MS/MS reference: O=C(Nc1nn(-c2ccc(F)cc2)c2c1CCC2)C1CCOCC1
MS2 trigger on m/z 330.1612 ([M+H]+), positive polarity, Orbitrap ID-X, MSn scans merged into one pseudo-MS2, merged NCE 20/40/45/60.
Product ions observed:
330.162|100 [C18H21FN3O2+],
201.082|74 [C12H10FN2+],
218.109|65 [C12H13FN3+],
67.054|22 [C5H7+],
150.059|16,
85.065|15 [C5H9O+],
200.074|12 [C12H9FN2+],
57.070|11 [C4H9+],
191.098|10,
43.018|9 [C2H3O+],
199.067|8 [C12H8FN2+],
312.151|7 [C18H19FN3O+],
174.071|7,
55.054|6 [C4H7+],
149.051|6,
184.056|5 [C12H7FN+],
185.064|5 [C12H8FN+],
186.059|4 [C11H7FN2+],
53.039|4 [C4H5+],
135.048|3
